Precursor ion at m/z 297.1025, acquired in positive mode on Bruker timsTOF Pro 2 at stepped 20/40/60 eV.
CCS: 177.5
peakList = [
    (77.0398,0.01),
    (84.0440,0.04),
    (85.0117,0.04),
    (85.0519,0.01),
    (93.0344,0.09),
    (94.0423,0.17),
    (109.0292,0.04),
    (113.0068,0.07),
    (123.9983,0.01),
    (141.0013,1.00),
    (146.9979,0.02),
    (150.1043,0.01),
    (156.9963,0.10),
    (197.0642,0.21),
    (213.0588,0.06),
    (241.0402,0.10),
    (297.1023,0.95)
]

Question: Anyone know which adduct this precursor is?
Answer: [M+H]+
Question: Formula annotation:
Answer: C12H16N4O3S
Question: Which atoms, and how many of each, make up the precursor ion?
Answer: C12H17N4O3S+
Question: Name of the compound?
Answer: 4-(2-methylpropoxy)-N-(1H-1,2,3-triazol-4-yl)benzene-1-sulfonamide
Question: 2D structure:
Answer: c1cc(OCC(C)C)ccc1S(=O)(=O)Nc1c[nH]nn1
